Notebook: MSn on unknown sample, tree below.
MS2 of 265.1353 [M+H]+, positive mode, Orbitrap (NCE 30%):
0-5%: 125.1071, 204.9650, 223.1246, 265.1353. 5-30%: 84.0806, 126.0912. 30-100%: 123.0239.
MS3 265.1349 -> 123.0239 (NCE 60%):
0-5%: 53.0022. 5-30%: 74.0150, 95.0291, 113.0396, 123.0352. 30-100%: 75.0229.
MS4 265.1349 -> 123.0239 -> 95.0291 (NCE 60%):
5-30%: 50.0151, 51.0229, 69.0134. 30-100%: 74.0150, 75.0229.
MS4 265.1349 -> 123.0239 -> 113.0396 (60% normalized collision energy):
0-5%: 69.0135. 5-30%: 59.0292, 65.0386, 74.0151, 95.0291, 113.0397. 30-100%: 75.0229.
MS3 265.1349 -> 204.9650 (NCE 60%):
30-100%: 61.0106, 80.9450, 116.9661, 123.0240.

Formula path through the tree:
C14H18FN2O2+ -(C7H14N2O)-> C7H4FO+ -(CO)-> C6H4F+
Formula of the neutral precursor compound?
C14H17FN2O2
Output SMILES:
C1CN(C(C)=O)CCC1NC(=O)c1ccc(F)cc1
